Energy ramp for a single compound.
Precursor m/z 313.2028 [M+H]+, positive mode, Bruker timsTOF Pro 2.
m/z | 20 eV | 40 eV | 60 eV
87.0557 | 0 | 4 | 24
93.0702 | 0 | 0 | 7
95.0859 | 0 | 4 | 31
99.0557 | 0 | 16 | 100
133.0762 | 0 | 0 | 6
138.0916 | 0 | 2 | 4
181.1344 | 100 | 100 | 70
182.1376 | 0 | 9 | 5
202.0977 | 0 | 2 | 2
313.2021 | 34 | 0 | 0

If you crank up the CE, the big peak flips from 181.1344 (C10H17N2O+) to 99.0557 (C4H7N2O+).
1. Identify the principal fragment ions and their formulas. 181.1344 C10H17N2O+, 99.0557 C4H7N2O+, 95.0859 C7H11+, 87.0557 C3H7N2O+
2. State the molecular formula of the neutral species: C18H24N4O
3. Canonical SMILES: Cc1nc2ccccc2n1CCNC(=O)N1CCC2CCCC21
4. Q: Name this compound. rac-(3aR,6aR)-N-[2-(2-methyl-1H-1,3-benzodiazol-1-yl)ethyl]-octahydrocyclopenta[b]pyrrole-1-carboxamide
